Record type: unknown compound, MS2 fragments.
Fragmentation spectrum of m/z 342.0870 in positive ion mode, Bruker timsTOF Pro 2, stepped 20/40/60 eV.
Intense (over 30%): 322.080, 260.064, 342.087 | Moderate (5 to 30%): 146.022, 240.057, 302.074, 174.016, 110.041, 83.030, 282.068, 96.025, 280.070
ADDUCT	[M+H]+
NEUTRAL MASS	341.0787
PRECURSOR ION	C15H12F4N3O2+
FRAGMENTS	322.080 C15H11F3N3O2+, 302.074 C15H10F2N3O2+, 240.057 C13H7FN3O+, 174.016 C7H3F3NO+, 146.022 C6H3F3N+
NEUTRAL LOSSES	FH (hydrogen fluoride) to 322.080
FORMULA	C15H11F4N3O2
RDBE	10
GROUPS	amide; benzene ring; pyridine; trifluoromethyl; aryl fluoride
SMILES	CC(=O)Nc1ccc(F)c(NC(=O)c2cccnc2C(F)(F)F)c1
